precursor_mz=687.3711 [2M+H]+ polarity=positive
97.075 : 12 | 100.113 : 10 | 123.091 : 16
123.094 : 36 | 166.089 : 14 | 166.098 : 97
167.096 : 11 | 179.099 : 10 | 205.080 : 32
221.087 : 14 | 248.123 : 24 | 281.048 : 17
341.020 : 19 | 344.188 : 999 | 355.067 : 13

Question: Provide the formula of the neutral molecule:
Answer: C18H22FN5O
Question: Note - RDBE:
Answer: 10
Question: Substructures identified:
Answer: nitrile, urea, benzene ring, pyrazole, aryl fluoride
Question: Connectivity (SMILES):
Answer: CCN(Cc1ccc(C#N)cc1F)C(=O)NC(C)c1cnn(C)c1C
Question: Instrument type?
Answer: Bruker timsTOF Pro 2
Question: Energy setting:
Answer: 40 eV
Question: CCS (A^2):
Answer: 242.6
